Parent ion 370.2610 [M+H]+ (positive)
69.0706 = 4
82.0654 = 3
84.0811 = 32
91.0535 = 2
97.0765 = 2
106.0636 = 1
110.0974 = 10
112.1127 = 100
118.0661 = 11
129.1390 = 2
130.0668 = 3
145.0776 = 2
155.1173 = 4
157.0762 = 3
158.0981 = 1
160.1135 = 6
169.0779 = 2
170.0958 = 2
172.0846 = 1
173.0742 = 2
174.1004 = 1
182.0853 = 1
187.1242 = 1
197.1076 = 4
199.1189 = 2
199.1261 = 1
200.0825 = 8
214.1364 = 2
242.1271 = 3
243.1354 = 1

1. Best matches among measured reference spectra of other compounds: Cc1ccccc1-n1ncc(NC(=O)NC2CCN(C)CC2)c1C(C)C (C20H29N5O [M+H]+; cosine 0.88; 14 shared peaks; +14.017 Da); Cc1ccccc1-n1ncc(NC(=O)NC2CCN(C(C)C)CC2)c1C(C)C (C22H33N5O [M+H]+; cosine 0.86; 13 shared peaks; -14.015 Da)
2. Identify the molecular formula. C21H31N5O
3. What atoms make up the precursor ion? C21H32N5O+
4. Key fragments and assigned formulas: 200.0825 C11H10N3O+, 197.1076 C13H13N2+, 157.0762 C10H9N2+, 155.1173 C8H15N2O+, 112.1127 C7H14N+, 110.0974 C7H12N+, 84.0811 C5H10N+, 69.0706 C5H9+
5. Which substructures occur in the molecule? tertiary amine, urea, benzene ring, piperidine, pyrazole
6. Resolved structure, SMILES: CCN1CCC(NC(=O)Nc2cnn(-c3ccccc3C)c2C(C)C)CC1
7. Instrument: Bruker timsTOF Pro 2
8. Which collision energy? 60 eV
9. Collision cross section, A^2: 196.7
